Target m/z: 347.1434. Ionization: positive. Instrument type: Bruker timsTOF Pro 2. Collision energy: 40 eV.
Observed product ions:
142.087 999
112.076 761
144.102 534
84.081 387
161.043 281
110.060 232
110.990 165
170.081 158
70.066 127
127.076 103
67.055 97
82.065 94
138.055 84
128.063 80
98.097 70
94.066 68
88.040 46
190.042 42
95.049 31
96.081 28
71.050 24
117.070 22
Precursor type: [M+H]+. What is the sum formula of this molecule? C18H22N2O3S. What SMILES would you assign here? COC(=O)C1CCN(C(=O)NCCc2csc3ccccc23)CC1.
